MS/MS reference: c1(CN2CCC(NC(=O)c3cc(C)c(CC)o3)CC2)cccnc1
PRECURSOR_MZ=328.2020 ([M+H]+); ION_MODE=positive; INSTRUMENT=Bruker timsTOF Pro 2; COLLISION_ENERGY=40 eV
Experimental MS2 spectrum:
large at m/z 82.065 [C5H8N+]; 92.050 [C6H6N+]; 94.066 [C6H8N+]; 137.060 [C8H9O2+]; 175.124 [C11H15N2+].
medium at m/z 154.087 [C8H12NO2+].
small at m/z 121.077 [C7H9N2+].
